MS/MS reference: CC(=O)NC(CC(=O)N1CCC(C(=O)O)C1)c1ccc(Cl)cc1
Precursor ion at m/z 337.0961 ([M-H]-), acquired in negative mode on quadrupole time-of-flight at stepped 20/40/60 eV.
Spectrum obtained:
(114.056,267) = C5H8NO2- / (180.022,56) = C9H7ClNO- / (222.032,31) = C11H9ClNO2- / (234.069,184) = C13H13ClNO- / (239.059,36) = C11H12ClN2O2- / (278.059,377) = C14H13ClNO3- / (293.106,121) = C15H18ClN2O2- / (337.096,1000) = C16H18ClN2O4-
